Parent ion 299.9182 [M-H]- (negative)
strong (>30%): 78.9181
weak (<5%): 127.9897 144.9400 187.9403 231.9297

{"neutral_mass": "300.9254", "formula": "C9H5BrClN3O2", "rdbe": "8", "smiles": "O=C(O)c1cc(Br)nn1-c1ncccc1Cl", "instrument": "Orbitrap ID-X", "collision_energy": "NCE 15"}
